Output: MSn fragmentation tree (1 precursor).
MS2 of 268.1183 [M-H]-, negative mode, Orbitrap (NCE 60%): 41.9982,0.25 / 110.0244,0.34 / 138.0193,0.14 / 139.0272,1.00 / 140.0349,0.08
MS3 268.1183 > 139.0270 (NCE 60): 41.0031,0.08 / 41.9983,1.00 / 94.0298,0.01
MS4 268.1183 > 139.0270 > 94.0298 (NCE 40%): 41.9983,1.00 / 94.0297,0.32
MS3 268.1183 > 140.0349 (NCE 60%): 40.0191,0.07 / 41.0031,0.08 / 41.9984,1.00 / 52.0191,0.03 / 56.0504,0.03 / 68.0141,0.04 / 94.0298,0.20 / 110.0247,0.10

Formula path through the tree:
C13H18NO5- -(C7H13O2)-> C6H5NO3- -(CHO2)-> C5H4NO-
C13H18NO5- -(C7H12O2)-> C6H6NO3-
Question: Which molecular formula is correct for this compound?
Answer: C13H19NO5
Question: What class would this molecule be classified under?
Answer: Organoheterocyclic compounds > Pyridines and derivatives > Hydropyridines
Question: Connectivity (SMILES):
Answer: COC(O)(CC(C)C)C1Oc2cc(C)[nH]c(=O)c2O1
